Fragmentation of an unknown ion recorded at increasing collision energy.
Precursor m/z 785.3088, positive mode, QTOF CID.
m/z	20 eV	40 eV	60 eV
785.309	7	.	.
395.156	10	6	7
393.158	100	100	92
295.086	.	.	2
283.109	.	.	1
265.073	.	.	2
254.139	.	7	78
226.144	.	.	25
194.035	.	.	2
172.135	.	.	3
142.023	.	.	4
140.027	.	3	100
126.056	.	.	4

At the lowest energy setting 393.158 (C20H26ClN2O4+) is the base peak; at the highest, 140.027 (C7H7ClN+) is.
1. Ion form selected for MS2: [2M+H]+
2. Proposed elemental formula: C20H25ClN2O4
3. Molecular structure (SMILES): O=C(C1CC(=O)N(c2ccccc2Cl)C1)N1CCOCC2(CCOCC2)C1
4. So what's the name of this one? 1-(2-chlorophenyl)-4-{3,8-dioxa-11-azaspiro[5.6]dodecane-11-carbonyl}pyrrolidin-2-one
